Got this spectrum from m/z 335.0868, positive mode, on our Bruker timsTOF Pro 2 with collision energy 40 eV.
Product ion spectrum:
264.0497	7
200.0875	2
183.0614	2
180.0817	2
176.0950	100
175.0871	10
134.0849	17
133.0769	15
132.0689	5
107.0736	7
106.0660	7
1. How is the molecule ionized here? [M+H]+
2. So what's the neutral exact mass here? 334.0787
3. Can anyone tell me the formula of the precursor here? C16H16FN2O3S+
4. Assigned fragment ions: 264.0497 C13H11FNO2S+; 175.0871 C10H11N2O+
5. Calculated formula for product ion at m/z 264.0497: C13H11FNO2S+
6. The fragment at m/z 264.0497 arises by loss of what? C3H5NO
7. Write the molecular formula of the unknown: C16H15FN2O3S
8. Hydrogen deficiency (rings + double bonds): 10
9. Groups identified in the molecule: amide; aniline nitrogen; sulfonamide; benzene ring; aryl fluoride
10. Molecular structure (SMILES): CC(=O)N1Cc2ccc(NS(=O)(=O)c3ccc(F)cc3)cc2C1
